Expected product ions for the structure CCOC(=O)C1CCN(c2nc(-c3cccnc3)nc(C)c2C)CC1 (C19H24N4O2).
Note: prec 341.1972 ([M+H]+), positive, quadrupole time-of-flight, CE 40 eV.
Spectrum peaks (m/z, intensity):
dominant, over 30%:
213.114 [C12H13N4+], 313.167 [C17H21N4O2+]
intermediate, 5 to 30%:
186.104 [C11H12N3+], 267.161 [C16H19N4+], 295.155 [C17H19N4O+], 341.198 [C19H25N4O2+]
minor, up to 5%:
98.060 [C5H8NO+], 168.102, 184.088 [C11H10N3+], 201.114 [C11H13N4+], 239.130 [C14H15N4+], 265.145 [C16H17N4+]
CCS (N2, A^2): 187.3
